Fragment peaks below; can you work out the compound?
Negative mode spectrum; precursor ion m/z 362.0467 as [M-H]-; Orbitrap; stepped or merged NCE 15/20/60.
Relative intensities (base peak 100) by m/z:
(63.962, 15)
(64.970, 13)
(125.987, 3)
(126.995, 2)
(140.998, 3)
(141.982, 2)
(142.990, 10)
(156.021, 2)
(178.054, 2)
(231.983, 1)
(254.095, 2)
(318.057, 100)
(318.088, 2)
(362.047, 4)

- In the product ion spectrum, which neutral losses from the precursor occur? CO2 (carbon dioxide) to 318.057
- Formula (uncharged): C14H18ClNO6S
- Structural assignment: COc1cc(S(=O)(=O)NC(C)C2CCOC2)c(Cl)cc1C(=O)O
